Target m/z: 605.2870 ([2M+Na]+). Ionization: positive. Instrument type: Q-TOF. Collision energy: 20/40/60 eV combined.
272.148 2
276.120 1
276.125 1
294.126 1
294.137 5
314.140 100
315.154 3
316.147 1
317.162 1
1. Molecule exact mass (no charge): 291.1495
2. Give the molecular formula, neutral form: C14H18FN5O
3. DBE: 8
